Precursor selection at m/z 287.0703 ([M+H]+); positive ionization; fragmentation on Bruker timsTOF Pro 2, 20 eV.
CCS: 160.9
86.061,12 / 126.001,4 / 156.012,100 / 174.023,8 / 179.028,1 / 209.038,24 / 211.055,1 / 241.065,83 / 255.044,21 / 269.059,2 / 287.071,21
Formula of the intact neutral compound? C11H14N2O5S. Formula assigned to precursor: C11H15N2O5S+. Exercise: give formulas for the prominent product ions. 255.044 C10H11N2O4S+; 241.065 C10H13N2O3S+; 209.038 C9H9N2O2S+; 156.012 C6H6NO2S+; 86.061 C4H8NO+. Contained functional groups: carboxylic acid, amide, methoxy, morpholine, thiazole. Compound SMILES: COCc1nc(C(=O)N2CCOCC2C(=O)O)cs1.
